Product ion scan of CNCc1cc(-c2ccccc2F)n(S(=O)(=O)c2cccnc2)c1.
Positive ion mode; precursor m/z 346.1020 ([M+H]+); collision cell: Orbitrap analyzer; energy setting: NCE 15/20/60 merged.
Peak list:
(51.0227,0.06)
(52.0305,0.04)
(78.0335,0.50)
(96.0441,0.14)
(146.0525,0.54)
(160.0557,0.03)
(172.0558,0.24)
(173.0636,0.65)
(188.0506,0.06)
(189.0585,0.03)
(251.0978,0.05)
(315.0597,1.00)
